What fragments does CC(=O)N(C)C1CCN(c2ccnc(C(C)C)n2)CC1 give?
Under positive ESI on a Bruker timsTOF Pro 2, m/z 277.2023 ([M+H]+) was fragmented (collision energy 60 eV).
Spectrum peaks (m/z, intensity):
<peaks>
  <ion mz="204.1505" intensity="7" annotation="C12H18N3+"/>
  <ion mz="188.1192" intensity="8" annotation="C11H14N3+"/>
  <ion mz="176.1191" intensity="4" annotation="C10H14N3+"/>
  <ion mz="164.1191" intensity="5" annotation="C9H14N3+"/>
  <ion mz="162.1032" intensity="5" annotation="C9H12N3+"/>
  <ion mz="160.0878" intensity="4" annotation="C9H10N3+"/>
  <ion mz="150.1034" intensity="100" annotation="C8H12N3+"/>
  <ion mz="135.0797" intensity="9"/>
  <ion mz="134.0722" intensity="12" annotation="C7H8N3+"/>
  <ion mz="121.0768" intensity="7" annotation="C7H9N2+"/>
  <ion mz="107.0610" intensity="7" annotation="C6H7N2+"/>
  <ion mz="106.0532" intensity="4" annotation="C6H6N2+"/>
  <ion mz="95.0609" intensity="4"/>
  <ion mz="81.0452" intensity="13" annotation="C4H5N2+"/>
  <ion mz="79.0296" intensity="6" annotation="C4H3N2+"/>
</peaks>
CCS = 169.2
